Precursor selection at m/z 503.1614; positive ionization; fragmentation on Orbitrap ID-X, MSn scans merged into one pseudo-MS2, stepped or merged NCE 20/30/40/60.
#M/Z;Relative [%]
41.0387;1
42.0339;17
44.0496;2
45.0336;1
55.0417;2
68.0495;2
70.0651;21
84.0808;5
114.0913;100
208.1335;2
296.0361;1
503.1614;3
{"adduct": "[M+H]+", "candidate_formulas": "C25H28Cl2N4O3 (+0.6 ppm), C23H30Cl2F2N4S (+1.0 ppm), C26H23ClF4N4 (-1.2 ppm), C18H35ClF3O6PS (+1.7 ppm), C19H28FN6O5PS (-4.4 ppm); 224 CHNOPSFCl formulas within 5 ppm", "formula": "C25H28Cl2N4O3", "smiles": "CCCC(NC(=O)C(C#N)=Cc1nc(Cl)ccc1Cl)c1ccc(OCCN2CCOCC2)cc1"}
